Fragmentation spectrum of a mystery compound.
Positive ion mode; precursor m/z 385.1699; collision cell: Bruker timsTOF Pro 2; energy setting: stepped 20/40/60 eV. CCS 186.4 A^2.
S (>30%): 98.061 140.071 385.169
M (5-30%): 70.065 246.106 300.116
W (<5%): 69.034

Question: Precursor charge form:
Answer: [M+H]+
Question: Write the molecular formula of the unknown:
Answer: C20H24N4O2S
Question: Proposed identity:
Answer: 1-(3-oxo-3-{4-[4-(pyridin-4-yl)-1,3-thiazol-2-yl]piperidin-1-yl}propyl)pyrrolidin-2-one
Question: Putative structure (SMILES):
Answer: O=C1CCCN1CCC(=O)N1CCC(c2nc(-c3ccncc3)cs2)CC1
